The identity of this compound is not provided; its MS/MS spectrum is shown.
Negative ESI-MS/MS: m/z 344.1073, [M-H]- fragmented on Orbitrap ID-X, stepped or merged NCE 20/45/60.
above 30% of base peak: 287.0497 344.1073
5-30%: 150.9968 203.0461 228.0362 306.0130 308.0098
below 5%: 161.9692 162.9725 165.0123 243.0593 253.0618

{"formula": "C17H19N3O3S", "smiles": "CCN1CCc2nc(NC(=O)c3ccc(C(=O)OC)cc3)sc2C1", "name": "METHYL 4-({5-ETHYL-4H,5H,6H,7H-[1,3]THIAZOLO[5,4-C]PYRIDIN-2-YL}CARBAMOYL)BENZOATE"}
